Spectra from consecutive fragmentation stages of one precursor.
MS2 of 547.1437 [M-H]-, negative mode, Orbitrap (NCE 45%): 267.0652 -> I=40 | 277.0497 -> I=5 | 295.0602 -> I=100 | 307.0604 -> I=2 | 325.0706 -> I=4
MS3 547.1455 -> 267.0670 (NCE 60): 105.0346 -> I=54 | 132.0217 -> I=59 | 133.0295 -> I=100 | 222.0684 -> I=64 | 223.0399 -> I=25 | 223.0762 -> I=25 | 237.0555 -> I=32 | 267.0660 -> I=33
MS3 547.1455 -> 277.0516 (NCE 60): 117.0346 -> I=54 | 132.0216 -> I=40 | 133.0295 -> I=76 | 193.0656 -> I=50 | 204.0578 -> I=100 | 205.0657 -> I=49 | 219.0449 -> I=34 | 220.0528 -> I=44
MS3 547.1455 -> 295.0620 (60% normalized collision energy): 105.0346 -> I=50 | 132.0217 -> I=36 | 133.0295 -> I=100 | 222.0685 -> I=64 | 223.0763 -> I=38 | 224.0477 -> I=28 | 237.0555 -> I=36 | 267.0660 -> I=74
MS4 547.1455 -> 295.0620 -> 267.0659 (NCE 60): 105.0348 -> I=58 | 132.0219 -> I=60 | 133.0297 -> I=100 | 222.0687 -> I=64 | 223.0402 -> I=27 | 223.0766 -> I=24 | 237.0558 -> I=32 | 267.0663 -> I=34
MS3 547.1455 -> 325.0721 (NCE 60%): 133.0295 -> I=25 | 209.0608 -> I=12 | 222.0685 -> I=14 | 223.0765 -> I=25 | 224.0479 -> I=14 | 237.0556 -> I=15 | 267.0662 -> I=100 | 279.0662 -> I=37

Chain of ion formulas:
C26H27O13- -(C10H16O9)-> C16H11O4-
C26H27O13- -(C9H18O9)-> C17H9O4-
C26H27O13- -(C9H16O8)-> C17H11O5- -(CO)-> C16H11O4-
C26H27O13- -(C8H14O7)-> C18H13O6-
FORMULA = C26H28O13
SMILES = O=c1c(-c2ccc(O)cc2)coc2c(C3OC(COC4OCC(O)C(O)C4O)C(O)C(O)C3O)c(O)ccc12
NAME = Puerarin 6''-O-xyloside
MAIN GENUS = Pueraria
